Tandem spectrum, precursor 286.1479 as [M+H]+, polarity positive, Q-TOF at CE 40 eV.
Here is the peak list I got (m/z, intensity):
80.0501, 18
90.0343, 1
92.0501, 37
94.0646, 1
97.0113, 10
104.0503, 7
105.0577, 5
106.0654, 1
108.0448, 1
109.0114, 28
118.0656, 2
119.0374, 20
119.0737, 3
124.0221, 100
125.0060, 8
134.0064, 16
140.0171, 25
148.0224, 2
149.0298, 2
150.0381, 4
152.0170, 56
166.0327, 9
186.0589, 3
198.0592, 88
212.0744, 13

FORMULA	C14H23NO3S
SMILES	CCS(=O)(=O)c1ccccc1NCC(O)C(C)(C)C
